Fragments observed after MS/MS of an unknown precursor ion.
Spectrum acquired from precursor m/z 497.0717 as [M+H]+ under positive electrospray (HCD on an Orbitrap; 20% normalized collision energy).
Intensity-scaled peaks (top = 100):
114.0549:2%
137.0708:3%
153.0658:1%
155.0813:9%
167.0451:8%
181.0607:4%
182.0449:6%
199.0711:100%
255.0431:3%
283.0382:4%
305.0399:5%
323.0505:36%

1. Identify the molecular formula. C15H18F2N6O7S2
2. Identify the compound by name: Flomoxef
3. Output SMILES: COC1(NC(=O)CSC(F)F)C(=O)N2C(C(=O)O)=C(CSc3nnnn3CCO)COC21
